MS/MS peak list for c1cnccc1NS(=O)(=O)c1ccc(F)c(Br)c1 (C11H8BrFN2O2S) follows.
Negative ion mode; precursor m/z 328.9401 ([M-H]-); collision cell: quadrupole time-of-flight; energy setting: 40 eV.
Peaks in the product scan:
x=78.9189 i=35 id=Br-
x=91.0298 i=6 id=C5H3N2-
x=92.0381 i=22 id=C5H4N2-
x=93.0462 i=100 id=C5H5N2-
x=165.0465 i=4
x=185.0541 i=4
x=264.9808 i=6
x=328.9412 i=26 id=C11H7BrFN2O2S-
Ion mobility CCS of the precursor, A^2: 157.7
